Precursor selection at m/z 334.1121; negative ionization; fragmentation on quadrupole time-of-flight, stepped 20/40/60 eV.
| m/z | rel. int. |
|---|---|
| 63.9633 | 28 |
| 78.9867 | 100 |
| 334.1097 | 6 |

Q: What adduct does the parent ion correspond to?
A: [M-H]-
Q: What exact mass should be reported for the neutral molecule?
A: 335.1191
Q: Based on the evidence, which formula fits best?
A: C17H21NO4S
Q: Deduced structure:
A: CCc1ccc(C(C)NC(=O)c2ccc(CS(C)(=O)=O)o2)cc1
